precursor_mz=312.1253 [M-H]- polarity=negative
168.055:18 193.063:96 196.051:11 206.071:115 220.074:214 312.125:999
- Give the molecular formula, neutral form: C19H15N5
- Which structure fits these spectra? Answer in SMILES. Cc1cc(NCc2ccccn2)n2c(nc3ccccc32)c1C#N
- Which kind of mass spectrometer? Orbitrap ID-X
- CE: merged NCE 20/45/60
